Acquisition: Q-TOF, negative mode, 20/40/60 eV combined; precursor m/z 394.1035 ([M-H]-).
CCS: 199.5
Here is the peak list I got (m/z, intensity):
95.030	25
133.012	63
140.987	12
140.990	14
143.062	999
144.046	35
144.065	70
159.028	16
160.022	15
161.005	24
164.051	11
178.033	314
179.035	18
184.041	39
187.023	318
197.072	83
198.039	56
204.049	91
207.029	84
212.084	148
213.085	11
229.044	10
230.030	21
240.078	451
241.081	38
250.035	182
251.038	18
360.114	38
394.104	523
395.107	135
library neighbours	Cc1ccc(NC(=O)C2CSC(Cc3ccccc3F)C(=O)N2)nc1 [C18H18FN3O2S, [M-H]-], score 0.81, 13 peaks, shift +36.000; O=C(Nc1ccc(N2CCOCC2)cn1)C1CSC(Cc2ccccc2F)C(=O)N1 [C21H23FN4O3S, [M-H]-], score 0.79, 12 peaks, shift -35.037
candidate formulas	C21H18FN3O2S (+1.0 ppm), C12H25Cl2F2N5OS (-4.3 ppm), C13H23ClN5O5P (-4.4 ppm), C18H22FN3O2S2 (-7.5 ppm), C15H16F2N7O2P (+9.3 ppm); 168 CHNOPSFCl formulas within 10 ppm
formula	C21H18FN3O2S
smiles	N1C(=O)C(Cc2ccccc2F)SCC1C(=O)Nc1ccc2ccccc2n1
